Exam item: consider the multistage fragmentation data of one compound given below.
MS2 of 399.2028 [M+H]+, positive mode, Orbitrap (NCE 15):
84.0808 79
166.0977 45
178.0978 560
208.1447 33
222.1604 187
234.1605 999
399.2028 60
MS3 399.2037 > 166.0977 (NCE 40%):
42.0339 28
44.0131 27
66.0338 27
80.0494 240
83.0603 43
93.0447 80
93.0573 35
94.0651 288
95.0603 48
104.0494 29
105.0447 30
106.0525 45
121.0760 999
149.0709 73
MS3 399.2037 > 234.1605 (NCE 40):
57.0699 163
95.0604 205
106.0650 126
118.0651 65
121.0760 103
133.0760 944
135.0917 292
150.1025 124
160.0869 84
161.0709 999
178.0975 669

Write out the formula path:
C21H27N4O4+ -(C13H15NO3)-> C8H12N3O+
C21H27N4O4+ -(C8H7NO3)-> C13H20N3O+
Question: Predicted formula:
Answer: C21H26N4O4
Question: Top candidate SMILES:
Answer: Cn1cc(C2C(CNC(=O)c3cccc(C(=O)O)c3)CC(=O)N2C(C)(C)C)cn1
Question: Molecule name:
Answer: rac-3-({[(2R,3S)-1-tert-butyl-2-(1-methyl-1H-pyrazol-4-yl)-5-oxopyrrolidin-3-yl]methyl}carbamoyl)benzoic acid
